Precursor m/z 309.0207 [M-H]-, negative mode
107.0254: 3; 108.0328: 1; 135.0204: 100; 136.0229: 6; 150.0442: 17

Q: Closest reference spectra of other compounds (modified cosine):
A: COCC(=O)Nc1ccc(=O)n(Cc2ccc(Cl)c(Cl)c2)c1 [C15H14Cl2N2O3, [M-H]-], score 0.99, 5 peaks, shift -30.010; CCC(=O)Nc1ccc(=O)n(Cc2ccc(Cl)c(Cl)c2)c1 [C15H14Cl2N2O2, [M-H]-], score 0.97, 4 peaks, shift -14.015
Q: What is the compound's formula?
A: C14H12Cl2N2O2
Q: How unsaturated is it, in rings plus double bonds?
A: 9
Q: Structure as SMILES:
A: CC(=O)Nc1ccc(=O)n(Cc2ccc(Cl)c(Cl)c2)c1
Q: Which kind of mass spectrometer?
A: Bruker timsTOF Pro 2
Q: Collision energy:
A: 40 eV
Q: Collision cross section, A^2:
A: 172.8
